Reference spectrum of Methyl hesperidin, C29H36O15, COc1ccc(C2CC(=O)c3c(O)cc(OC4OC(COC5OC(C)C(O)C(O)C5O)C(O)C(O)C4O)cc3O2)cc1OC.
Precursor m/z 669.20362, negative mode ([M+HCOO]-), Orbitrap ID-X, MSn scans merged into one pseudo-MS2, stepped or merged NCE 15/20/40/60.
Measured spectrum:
Big peaks (> 30 %): m/z 315.08727 [C17H15O6-], 164.01137 [C8H4O4-], 108.02172 [C6H4O2-], 136.01655 [C7H4O3-]
Mid-size peaks (5–30 %): m/z 152.01129 [C7H4O4-], 300.06340 [C16H12O6-], 80.02673 [C5H4O-], 65.00318 [C4HO-], 285.04017 [C15H9O6-], 151.00344 [C7H3O4-], 107.01380 [C6H3O2-], 623.20025 [C29H35O15-], 63.02392 [C5H3-], 299.05578 [C16H11O6-], 83.01385 [C4H3O2-]
Small peaks (≤ 5 %): m/z 199.04005
